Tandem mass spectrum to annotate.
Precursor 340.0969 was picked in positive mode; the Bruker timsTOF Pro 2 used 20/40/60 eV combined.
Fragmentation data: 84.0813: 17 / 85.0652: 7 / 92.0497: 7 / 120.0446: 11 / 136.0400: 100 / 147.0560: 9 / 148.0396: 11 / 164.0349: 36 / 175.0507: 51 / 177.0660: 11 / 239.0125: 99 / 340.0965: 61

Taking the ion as [M+H]+, the neutral mass is 340.0969 - 1.0073 = 339.0896 Da.
Taking C14H17N3O5S from the 85 candidates at 10 ppm (+2.2 ppm error, RDBE 8).
Working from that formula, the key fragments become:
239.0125 C9H7N2O4S+, loss of C5H11NO
177.0660 C9H9N2O2+, loss of C5H9NO3S
175.0507 C9H7N2O2+, loss of C5H11NO3S
147.0560 C8H7N2O+, loss of C6H11NO4S
84.0813 C5H10N+, loss of C9H8N2O5S
Observed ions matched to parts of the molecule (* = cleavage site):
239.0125 *S(=O)(=O)c1ncn2cc(C(=O)OC)ccc12
177.0660 *c1ncn2cc(C(=O)OC)ccc12
175.0507 *c1ncn2cc(C(=O)OC)ccc12
147.0560 *C(=O)c1ccc2c(*)ncn2c1
The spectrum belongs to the C14H17N3O5S compound COC(=O)c1ccc2c(S(=O)(=O)NC3CCCOC3)ncn2c1.
